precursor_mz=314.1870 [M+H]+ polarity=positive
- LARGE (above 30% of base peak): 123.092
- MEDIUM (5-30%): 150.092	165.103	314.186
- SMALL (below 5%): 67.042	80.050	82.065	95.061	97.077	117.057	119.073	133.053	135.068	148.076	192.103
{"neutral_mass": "313.1790", "formula": "C18H23N3O2", "fragments": "165.103 C9H13N2O+, 150.092 C9H12NO+, 123.092 C7H11N2+", "smiles": "COc1ccc2c(c1)CCN2C(=O)CC(C)c1c(C)n[nH]c1C", "instrument": "Bruker timsTOF Pro 2", "collision_energy": "20/40/60 eV combined", "ccs": "183.1"}
